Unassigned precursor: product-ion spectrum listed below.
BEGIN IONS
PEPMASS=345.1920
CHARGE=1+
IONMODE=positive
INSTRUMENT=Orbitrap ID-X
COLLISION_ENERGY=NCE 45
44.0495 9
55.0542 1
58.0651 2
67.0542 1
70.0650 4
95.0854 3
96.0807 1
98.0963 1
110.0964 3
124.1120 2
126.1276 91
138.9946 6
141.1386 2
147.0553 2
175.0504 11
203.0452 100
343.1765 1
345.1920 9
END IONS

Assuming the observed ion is [M+H]+, M is 345.1920 - 1.0073 = 344.1847 Da.
5 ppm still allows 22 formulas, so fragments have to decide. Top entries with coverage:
C16H26F2N4S +0.3 ppm, 92%
C18H24N4O3 -0.3 ppm, 98%
C9H26FN8O3P -0.7 ppm, 97%
Equal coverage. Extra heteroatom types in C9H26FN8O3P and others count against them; C18H24N4O3 stands (-0.3 ppm, RDBE 9).
Going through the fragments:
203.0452 C10H7N2O3+, loss of C8H18N2
175.0504 C9H7N2O2+, loss of C9H18N2O
126.1276 C8H16N+, loss of C10H9N3O3
110.0964 C7H12N+, loss of C11H13N3O3
95.0854 C7H11+, loss of C11H14N4O3
70.0650 C4H8N+, loss of C14H17N3O3
44.0495 C2H6N+, loss of C16H19N3O3
With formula C18H24N4O3, the structure that explains the spectrum is CN1CCC(CCNC(=O)c2ccc3c(c2)NC(=O)CNC3=O)CC1.
